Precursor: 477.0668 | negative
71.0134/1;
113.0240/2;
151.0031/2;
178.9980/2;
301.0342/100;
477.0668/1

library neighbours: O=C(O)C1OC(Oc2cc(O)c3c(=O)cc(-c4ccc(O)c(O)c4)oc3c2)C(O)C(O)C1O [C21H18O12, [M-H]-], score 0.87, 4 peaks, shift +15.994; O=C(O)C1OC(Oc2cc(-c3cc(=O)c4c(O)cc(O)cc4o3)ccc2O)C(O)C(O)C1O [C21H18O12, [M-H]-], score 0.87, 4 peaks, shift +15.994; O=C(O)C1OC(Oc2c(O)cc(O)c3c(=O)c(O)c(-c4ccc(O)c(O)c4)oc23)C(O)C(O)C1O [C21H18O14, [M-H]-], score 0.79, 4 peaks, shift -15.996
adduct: [M-H]-
formula: C21H18O13
fragments: 301.0342 C15H9O7-
neutral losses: C6H8O6 (an anhydro-hexuronic acid) to 301.0342
np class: Shikimates and Phenylpropanoids; Flavonoids; Flavonols
smiles: O=C(O)C1OC(Oc2c(-c3ccc(O)c(O)c3)oc3cc(O)cc(O)c3c2=O)C(O)C(O)C1O
name: quercetin 3-O-glucuronide
instrument: Orbitrap ID-X
collision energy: NCE 30%
